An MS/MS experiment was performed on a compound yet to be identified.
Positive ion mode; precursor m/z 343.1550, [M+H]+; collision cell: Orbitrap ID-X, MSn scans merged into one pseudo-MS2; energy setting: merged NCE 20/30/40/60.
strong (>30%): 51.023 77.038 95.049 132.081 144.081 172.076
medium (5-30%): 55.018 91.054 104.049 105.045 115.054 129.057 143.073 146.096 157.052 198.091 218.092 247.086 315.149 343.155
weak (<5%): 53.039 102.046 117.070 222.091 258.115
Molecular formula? C21H18N4O
In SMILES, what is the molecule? CCc1c(C(=O)Nc2ccc3ccccc3c2)nnn1-c1ccccc1
